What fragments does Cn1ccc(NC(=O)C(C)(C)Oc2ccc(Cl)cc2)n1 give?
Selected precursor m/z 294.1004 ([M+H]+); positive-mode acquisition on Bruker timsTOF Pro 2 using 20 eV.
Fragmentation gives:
m/z 97.064,7; 98.072,3; 138.103,100; 148.087,17; 166.098,40; 167.106,44; 169.043,3; 294.101,11.
Ion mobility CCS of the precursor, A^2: 172.1
